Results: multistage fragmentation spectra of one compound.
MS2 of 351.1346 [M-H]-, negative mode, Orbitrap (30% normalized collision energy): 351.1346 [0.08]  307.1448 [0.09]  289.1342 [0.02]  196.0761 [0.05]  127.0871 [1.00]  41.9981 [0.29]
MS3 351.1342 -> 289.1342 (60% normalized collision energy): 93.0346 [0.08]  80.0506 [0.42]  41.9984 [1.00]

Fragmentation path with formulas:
C20H19N2O4- -(CH2O3)-> C19H17N2O-
- What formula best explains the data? C20H20N2O4
- Which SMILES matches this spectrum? C1(C(N)=O)CCN(C(=O)c2ccccc2-c2ccccc2C(=O)O)CC1
